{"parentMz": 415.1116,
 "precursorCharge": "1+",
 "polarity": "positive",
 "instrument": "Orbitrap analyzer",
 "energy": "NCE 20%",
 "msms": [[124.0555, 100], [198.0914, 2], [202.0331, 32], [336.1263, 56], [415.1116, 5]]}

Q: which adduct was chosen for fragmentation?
[M+H]+
Formula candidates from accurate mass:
C16H20ClFN6O2S (+0.5 ppm), C21H19FN2O4S (-1.5 ppm), C26H19ClO3 (+5.0 ppm); 119 CHNOPSFCl formulas within 5 ppm
MolecularFormula:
C21H19FN2O4S
Interpreted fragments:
336.1263 C20H17FN2O2+; 202.0331 C8H9FNO2S+; 124.0555 C7H7FN+
Which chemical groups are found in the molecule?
amide; aniline nitrogen; sulfonamide; benzene ring; aryl fluoride
SMILES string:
CS(=O)(=O)N(CC(=O)Nc1ccc(Oc2ccccc2)cc1)c1ccccc1F
